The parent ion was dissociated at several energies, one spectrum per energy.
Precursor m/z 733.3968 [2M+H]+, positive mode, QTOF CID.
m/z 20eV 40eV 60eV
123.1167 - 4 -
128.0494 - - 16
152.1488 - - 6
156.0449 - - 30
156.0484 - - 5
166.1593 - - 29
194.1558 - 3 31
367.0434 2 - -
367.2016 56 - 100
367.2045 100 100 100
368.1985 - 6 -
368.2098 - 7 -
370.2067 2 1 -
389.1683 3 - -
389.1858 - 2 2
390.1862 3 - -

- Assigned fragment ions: 367.2016 C22H27N2O3+, 194.1558 C12H20NO+, 166.1593 C11H20N+, 156.0449 C10H6NO+, 128.0494 C9H6N+
- Which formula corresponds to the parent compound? C22H26N2O3
- Output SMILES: CC1(C)CC2CC(C)(CN2C(=O)COC(=O)c2ccc3ccccc3n2)C1
- What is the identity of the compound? 2-oxo-2-{1,3,3-trimethyl-6-azabicyclo[3.2.1]octan-6-yl}ethyl quinoline-2-carboxylate
